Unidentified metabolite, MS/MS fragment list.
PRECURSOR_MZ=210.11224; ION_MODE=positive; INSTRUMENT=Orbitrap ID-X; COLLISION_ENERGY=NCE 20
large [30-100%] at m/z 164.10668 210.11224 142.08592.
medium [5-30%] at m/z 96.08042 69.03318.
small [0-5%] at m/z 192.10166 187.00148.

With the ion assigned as [M+H]+, the free molecule has mass 210.11224 - 1.0073 = 209.1050.
Note: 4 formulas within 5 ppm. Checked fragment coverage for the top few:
C9H17F2NS -0.1 ppm, 15%
C11H15NO3 -1.1 ppm, 99%
C6H16ClN5O +3.0 ppm, 0%
C5H16N5O2P +3.8 ppm, 11%
The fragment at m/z 164.10668 argues against C9H17F2NS, since only C11H15NO3 gives a fit, namely C10H14NO+.
On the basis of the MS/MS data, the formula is C11H15NO3 (-1.1 ppm; 5 rings and double bonds).
Annotated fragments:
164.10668 C10H14NO+, loss of formic acid (or H2O + CO) (CH2O2)
142.08592 C7H12NO2+, loss of C4H4O
96.08042 C6H10N+, loss of C5H6O3
69.03318 C4H5O+, loss of C7H11NO2
The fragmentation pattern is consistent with O=C(O)C1C2CCC(C2)N1C(=O)C1CC1, formula C11H15NO3.
